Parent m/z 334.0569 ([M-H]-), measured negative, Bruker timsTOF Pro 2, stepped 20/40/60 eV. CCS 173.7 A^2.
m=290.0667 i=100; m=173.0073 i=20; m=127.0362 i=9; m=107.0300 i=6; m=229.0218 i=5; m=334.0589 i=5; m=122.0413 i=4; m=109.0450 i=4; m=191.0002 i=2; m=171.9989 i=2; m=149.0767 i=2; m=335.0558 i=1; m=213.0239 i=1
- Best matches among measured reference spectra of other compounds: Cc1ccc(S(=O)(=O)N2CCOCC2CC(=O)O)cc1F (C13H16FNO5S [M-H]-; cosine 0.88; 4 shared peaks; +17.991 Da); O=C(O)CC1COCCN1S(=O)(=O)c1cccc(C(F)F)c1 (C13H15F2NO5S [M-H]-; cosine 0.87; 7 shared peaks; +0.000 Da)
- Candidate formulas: C13H15F2NO5S (+0.8 ppm), C10H20Cl2FN3O2S (+1.3 ppm), C9H15F2NO10 (-6.6 ppm); 85 CHNOPSFCl formulas within 10 ppm
- Assigned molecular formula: C13H15F2NO5S
- Name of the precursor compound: 2-[4-(2,4-difluoro-5-methylbenzenesulfonyl)morpholin-3-yl]acetic acid
- Putative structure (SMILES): Cc1cc(S(=O)(=O)N2CCOCC2CC(=O)O)c(F)cc1F
